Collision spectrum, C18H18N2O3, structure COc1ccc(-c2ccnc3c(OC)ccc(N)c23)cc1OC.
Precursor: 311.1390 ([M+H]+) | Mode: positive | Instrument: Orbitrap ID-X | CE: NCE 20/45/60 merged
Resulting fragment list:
m/z=221.0713, i=9
m/z=249.0661, i=11
m/z=253.0974, i=8
m/z=263.0818, i=12
m/z=264.0897, i=12
m/z=280.0848, i=8
m/z=296.1156, i=96
m/z=311.1388, i=100
